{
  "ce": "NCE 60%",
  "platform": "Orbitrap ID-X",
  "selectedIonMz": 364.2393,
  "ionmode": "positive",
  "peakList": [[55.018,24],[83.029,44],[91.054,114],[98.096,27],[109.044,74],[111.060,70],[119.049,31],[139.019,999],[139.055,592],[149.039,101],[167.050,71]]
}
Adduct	[M+H]+
Fragments	139.055 C8H8FO+; 139.019 C7H4FO2+; 91.054 C7H7+
Formula	C20H30FN3O2
Rdbe	7
Smiles	CCOc1c(F)cccc1C(=O)N1CCC(CN2CCN(C)CC2)CC1
